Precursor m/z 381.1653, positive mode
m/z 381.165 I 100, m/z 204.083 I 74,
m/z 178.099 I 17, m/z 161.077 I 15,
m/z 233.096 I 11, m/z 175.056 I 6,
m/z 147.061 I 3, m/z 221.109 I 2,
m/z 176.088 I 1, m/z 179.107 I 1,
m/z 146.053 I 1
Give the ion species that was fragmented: [M+H]+
Candidate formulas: C11H24N8O5S (-2.7 ppm), C19H25FN2O3S (+2.7 ppm), C30H20 (+4.0 ppm), C19H20N6O3 (-4.4 ppm), C15H29Cl2F3N2O (-7.6 ppm); 104 CHNOPSFCl formulas within 10 ppm
Determine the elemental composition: C19H25FN2O3S
Can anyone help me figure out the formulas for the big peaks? 204.083 C12H11FNO+; 175.056 C11H8FO+; 161.077 C11H10F+; 147.061 C10H8F+
Rings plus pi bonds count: 8
Proposed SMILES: CS(=O)(=O)C1CCC(NC(=O)N2CC=C(c3ccc(F)cc3)CC2)CC1
MS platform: Bruker timsTOF Pro 2
Energy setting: 20 eV
Collision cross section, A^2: 195.2
